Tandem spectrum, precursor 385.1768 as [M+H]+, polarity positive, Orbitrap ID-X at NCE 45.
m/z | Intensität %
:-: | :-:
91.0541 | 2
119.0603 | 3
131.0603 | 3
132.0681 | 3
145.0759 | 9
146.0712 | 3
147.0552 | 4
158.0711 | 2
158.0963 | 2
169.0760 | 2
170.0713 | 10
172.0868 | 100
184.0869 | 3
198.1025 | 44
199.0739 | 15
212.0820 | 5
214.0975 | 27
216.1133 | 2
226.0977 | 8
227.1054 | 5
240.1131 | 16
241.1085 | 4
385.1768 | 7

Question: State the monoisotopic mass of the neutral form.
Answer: 384.1699
Question: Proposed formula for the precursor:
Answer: C22H21N6O+
Question: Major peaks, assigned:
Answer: 240.1131 C14H14N3O+, 214.0975 C12H12N3O+, 198.1025 C12H12N3+, 172.0868 C10H10N3+, 170.0713 C10H8N3+
Question: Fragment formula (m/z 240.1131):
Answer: C14H14N3O+
Question: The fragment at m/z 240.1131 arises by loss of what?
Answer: C8H7N3
Question: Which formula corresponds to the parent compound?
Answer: C22H20N6O
Question: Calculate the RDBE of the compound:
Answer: 16
Question: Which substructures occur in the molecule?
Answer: benzene ring; piperazine
Question: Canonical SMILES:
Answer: c1ccccc1-c1n[nH]c(=O)cc1N1CCN(c2cnc3ccccc3n2)CC1
